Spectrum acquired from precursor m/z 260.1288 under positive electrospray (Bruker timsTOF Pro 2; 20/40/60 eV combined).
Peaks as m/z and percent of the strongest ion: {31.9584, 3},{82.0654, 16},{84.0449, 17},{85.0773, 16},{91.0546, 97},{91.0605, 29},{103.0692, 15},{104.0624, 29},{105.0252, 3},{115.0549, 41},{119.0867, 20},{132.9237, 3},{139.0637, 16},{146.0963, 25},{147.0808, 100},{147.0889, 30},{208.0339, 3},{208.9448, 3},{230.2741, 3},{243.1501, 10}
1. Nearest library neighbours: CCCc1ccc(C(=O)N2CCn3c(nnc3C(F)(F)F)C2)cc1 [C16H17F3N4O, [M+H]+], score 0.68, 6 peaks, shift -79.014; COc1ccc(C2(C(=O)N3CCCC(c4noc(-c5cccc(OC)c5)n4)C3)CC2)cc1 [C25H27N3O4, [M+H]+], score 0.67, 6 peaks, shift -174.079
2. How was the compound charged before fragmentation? [M+H-H2O]+
3. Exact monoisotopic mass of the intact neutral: 277.1314
4. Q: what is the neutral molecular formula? C15H19NO4
5. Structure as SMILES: Cc1ccc(C)c(OCC(=O)NC2CC(C(=O)O)C2)c1
6. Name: (1s,3s)-3-[2-(2,5-dimethylphenoxy)acetamido]cyclobutane-1-carboxylic acid
